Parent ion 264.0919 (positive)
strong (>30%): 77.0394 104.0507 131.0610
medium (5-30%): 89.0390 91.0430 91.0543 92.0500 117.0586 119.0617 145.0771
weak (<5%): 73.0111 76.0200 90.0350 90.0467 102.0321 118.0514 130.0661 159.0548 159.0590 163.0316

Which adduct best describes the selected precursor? [M+H]+. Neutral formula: C11H13N5OS. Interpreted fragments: 77.0394 C6H5+. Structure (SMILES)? CC(SCc1nnnn1-c1ccccc1)C(N)=O. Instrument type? Bruker timsTOF Pro 2. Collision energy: 60 eV. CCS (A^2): 155.1.
